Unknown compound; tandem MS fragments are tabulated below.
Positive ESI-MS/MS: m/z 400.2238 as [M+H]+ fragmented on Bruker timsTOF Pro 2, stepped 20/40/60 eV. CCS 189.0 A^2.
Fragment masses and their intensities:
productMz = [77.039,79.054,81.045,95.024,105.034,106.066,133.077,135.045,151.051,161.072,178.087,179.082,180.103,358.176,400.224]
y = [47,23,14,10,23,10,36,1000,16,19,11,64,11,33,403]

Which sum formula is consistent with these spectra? C22H29N3O4
What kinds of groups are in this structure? amide, benzene ring, pyrazole
Give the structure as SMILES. c1cc(CN(CC)C(=O)C2CCCOC2c2ccnn2C(C)C)cc2c1OCO2
